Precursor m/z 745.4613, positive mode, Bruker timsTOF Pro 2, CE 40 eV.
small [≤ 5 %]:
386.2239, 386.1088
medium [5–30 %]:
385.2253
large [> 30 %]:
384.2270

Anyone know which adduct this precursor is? [2M+Na]+. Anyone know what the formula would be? C20H31N3O3.
